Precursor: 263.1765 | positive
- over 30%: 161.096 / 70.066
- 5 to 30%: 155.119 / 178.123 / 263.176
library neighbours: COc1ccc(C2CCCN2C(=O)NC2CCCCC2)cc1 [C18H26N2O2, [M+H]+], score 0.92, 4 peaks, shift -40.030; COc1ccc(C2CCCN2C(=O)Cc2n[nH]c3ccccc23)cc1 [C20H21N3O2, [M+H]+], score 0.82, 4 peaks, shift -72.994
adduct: [M+H]+
formula: C15H22N2O2
fragments: 178.123 C11H16NO+, 161.096 C11H13O+, 155.119 C8H15N2O+, 70.066 C4H8N+
diagnostic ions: 70.066 = pyrrolinium (proline/pyrrolidine immonium)
rdbe: 6
smiles: C(CC)NC(=O)N1CCCC1c1ccc(OC)cc1
instrument: Bruker timsTOF Pro 2
collision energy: 20 eV
